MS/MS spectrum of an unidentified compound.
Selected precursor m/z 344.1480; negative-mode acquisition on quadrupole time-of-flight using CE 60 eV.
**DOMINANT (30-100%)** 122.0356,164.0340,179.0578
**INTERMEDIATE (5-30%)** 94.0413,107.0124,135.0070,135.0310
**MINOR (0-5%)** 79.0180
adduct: [M-H]-
neutral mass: 345.1549
precursor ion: C15H18N7O3-
fragments: 179.0578 C7H7N4O2-, 122.0356 C5H4N3O-, 94.0413 C4H4N3-
formula: C15H19N7O3
rdbe: 10
groups: amide; imidazole; pyrazole; pyrimidine
smiles: n1(C)c(=O)n(C)c(=O)c2c1ncn2CCC(=O)Nc1cn(C)nc1C
name: N-(1,3-dimethyl-1H-pyrazol-4-yl)-3-(1,3-dimethyl-2,6-dioxo-2,3,6,7-tetrahydro-1H-purin-7-yl)propanamide
